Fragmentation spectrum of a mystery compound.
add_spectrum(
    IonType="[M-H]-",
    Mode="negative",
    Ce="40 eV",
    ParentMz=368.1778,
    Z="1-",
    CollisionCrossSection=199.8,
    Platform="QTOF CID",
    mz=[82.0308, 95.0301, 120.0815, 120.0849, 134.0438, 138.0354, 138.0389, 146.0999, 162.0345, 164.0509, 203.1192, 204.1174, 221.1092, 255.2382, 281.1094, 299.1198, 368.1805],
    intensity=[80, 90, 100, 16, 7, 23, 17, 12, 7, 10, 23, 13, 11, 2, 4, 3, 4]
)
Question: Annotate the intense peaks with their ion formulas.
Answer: 138.0389 C7H5FNO-, 134.0438 C8H5FN-, 95.0301 C6H4F-
Question: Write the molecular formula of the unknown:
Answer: C21H24FN3O2
Question: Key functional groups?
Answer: amide, tertiary amine, benzene ring, piperazine, aryl fluoride
Question: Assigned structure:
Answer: c1(C)ccc(NC(=O)CN2CCN(C(=O)c3ccc(F)cc3)CC2)cc1C
